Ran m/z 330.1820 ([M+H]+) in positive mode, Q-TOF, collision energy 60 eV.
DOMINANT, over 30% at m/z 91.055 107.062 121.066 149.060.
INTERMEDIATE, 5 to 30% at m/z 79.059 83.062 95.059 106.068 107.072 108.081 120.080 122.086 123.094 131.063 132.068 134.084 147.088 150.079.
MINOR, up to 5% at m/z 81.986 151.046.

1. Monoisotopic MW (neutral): 329.1739
2. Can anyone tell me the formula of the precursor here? C18H24N3O3+
3. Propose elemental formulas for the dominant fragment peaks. 149.060 C9H9O2+; 121.066 C8H9O+; 107.062 C6H7N2+
4. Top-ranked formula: C18H23N3O3
5. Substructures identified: amide, methoxy, benzene ring, pyrazole
6. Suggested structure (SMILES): COc1ccc(C(=O)NCC2CCOC2c2cnn(C)c2)c(C)c1
